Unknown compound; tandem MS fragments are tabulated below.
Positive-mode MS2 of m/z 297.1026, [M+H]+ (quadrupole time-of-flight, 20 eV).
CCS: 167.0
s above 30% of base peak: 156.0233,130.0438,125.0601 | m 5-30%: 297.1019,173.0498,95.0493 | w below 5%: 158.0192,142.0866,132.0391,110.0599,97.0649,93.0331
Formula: C12H16N4O3S
Smiles: CCc1nnc(NC(=O)NC(COC)c2ccco2)s1
